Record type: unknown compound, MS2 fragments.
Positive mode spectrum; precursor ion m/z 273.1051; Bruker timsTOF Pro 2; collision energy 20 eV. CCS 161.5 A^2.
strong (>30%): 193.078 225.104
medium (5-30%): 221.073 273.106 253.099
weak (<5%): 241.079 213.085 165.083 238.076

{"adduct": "[M+H]+", "fragments": "253.099 C12H14FN2O3+, 241.079 C11H11F2N2O2+, 213.085 C10H11F2N2O+", "neutral_losses": "FH (hydrogen fluoride) to 253.099; CH4O (methanol) to 241.079", "formula": "C12H14F2N2O3", "smiles": "COC(=O)Nc1ccc(NC(=O)C(C)(C)F)cc1F", "name": "methyl N-[2-fluoro-4-(2-fluoro-2-methylpropanamido)phenyl]carbamate"}
